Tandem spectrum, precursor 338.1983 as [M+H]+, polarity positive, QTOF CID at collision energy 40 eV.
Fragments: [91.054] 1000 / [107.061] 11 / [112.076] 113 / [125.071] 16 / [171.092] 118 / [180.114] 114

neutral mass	337.1903
precursor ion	C19H24N5O+
fragments	180.114 C9H14N3O+; 171.092 C11H11N2+; 112.076 C6H10NO+; 91.054 C7H7+
diagnostic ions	91.054 = benzyl/tropylium
formula	C19H23N5O
rdbe	11
groups	tertiary amine; benzene ring; morpholine; imidazole; pyrazole
name	4-[(1-benzyl-1H-imidazol-2-yl)methyl]-2-[(1H-pyrazol-1-yl)methyl]morpholine
smiles	c1ccc(Cn2ccnc2CN2CCOC(Cn3cccn3)C2)cc1
